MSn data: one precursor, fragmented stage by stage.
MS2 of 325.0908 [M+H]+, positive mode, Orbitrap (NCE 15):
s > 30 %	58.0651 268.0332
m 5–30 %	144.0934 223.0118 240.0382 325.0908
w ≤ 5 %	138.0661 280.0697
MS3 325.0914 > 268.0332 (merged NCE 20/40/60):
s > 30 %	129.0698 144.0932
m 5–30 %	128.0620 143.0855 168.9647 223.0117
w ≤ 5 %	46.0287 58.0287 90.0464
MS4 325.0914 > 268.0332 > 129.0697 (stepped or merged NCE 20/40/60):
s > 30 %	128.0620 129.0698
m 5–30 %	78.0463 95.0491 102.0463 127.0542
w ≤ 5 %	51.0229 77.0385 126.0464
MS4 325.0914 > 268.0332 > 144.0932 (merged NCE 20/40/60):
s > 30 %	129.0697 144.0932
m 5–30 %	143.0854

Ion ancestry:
C15H22BrN2O+ -(C3H7N)-> C12H15BrNO+ -(C2H6BrNO)-> C10H9+
C15H22BrN2O+ -(C3H7N)-> C12H15BrNO+ -(CH3BrNO)-> C11H12+
1. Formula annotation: C15H21BrN2O
2. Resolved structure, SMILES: CC(C)(N)C(=O)NCC1(Cc2cccc(Br)c2)CC1
